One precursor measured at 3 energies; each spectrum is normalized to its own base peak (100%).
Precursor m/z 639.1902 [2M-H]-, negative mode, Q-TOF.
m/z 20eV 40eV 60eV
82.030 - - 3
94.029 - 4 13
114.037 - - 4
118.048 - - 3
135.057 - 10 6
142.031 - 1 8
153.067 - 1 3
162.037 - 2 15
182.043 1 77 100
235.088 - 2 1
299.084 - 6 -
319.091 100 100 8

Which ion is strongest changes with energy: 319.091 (C13H14F3N2O4-) at the low end, 182.043 (C6H7F3NO2-) at the high end.
- Give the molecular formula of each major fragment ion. 319.091 C13H14F3N2O4-, 182.043 C6H7F3NO2-, 162.037 C6H6F2NO2-, 94.029 C5H4NO-
- Neutral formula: C13H15F3N2O4
- SMILES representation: Cc1noc(C)c1CC(=O)N1CC(C(=O)O)C(C(F)(F)F)C1
